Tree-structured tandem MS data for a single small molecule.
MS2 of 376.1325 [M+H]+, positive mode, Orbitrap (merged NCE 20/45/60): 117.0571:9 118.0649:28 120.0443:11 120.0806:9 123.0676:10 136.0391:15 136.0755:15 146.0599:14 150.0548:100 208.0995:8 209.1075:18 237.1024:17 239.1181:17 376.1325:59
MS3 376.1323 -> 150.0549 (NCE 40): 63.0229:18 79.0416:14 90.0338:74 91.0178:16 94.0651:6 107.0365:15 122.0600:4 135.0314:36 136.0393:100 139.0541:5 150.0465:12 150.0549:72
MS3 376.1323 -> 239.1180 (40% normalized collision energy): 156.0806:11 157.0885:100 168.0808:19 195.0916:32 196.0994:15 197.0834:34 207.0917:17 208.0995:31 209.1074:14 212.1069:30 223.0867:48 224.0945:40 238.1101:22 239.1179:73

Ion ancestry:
C18H22N3O4S+ -(C10H14N2O2S)-> C8H8NO2+
C18H22N3O4S+ -(C3H7NO3S)-> C15H15N2O+
What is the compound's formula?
C18H21N3O4S
Best-matching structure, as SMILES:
CCNS(=O)(=O)c1ccc2c(c1)N(C(=O)Cc1ccc(OC)cn1)CC2
